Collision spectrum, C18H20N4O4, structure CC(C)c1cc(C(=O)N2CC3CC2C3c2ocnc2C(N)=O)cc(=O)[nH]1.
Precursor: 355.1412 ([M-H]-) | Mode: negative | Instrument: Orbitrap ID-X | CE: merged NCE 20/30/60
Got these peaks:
355.141 = 37 (C18H19N4O4-)
312.135 = 100 (C17H18N3O3-)
285.124 = 10
271.108 = 12
241.098 = 9
229.098 = 22 (C13H13N2O2-)
205.098 = 30 (C11H13N2O2-)
179.082 = 12 (C9H11N2O2-)
136.077 = 48 (C8H10NO-)
108.082 = 15 (C7H10N-)
65.998 = 10 (C3NO-)
41.998 = 30 (CNO-)
